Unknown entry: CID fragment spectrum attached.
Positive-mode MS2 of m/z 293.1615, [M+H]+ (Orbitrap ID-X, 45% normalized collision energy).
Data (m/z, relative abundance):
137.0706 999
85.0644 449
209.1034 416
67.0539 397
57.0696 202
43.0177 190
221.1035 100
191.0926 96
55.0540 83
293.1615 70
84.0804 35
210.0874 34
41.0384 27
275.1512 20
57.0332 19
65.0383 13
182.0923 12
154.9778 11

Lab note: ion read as [M+H]+, so M = 293.1615 - 1.0073 = 292.1542 Da.
The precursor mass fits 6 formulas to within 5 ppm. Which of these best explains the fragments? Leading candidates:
C11H21FN4O4 -1.6 ppm, 46%
C14H20N4O3 +2.3 ppm, 100%
C14H28O2S2 +3.9 ppm, 64%
m/z 84.0804 cannot arise from C14H28O2S2, but from C14H20N4O3 it is readily C5H10N+.
Consensus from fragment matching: C14H20N4O3 (+2.3 ppm error, RDBE 7).
Fragment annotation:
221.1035 C10H13N4O2+, loss of C4H8O
209.1034 C9H13N4O2+, loss of C5H8O
191.0926 C9H11N4O+, loss of C5H10O2
85.0644 C5H9O+, loss of C9H12N4O2
67.0539 C5H7+, loss of C9H14N4O3
57.0696 C4H9+, loss of C10H12N4O3; butyl cation
43.0177 C2H3O+, loss of C12H18N4O2
In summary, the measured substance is C1COCCN1c1cc(C(=O)NCC2CCCO2)ncn1, of composition C14H20N4O3.
